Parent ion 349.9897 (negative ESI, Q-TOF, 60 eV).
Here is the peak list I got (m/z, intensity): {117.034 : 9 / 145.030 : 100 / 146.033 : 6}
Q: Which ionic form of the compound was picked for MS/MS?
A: [M-H]-
Q: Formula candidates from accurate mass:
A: C15H10ClNO5S (+0.4 ppm), C11H8F3N3O3S2 (+3.0 ppm), C16H6ClN5OS (-3.4 ppm), C16H12Cl2NO2P (-3.7 ppm), C12H14ClNO5S2 (-9.2 ppm); 117 CHNOPSFCl formulas within 10 ppm
Q: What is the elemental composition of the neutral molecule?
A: C15H10ClNO5S
Q: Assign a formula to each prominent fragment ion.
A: 145.030 C9H5O2-; 117.034 C8H5O-
Q: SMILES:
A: O=c1ccc2cc(S(=O)(=O)Nc3cc(Cl)ccc3O)ccc2o1
